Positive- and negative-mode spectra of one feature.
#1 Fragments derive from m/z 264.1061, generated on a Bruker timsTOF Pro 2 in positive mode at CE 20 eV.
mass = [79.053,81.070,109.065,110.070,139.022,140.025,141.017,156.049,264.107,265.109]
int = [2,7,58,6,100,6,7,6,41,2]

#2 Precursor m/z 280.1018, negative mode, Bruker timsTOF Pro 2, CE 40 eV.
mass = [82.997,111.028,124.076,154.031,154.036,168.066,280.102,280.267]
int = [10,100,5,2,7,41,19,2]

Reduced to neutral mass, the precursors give 281.1094 from 264.1061 as [M+H-H2O]+, 281.1091 from 280.1018 as [M-H]-.
Empirical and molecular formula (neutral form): C14H19NO3S. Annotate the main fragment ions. from the [M+H-H2O]+ precursor, 156.049 C7H10NOS+, 139.022 C7H7OS+, 109.065 C7H9O+, 81.070 C6H9+. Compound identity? 2-(3-ethylthiophene-2-amido)cyclohexane-1-carboxylic acid. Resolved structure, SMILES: CCc1ccsc1C(=O)NC1CCCCC1C(=O)O.
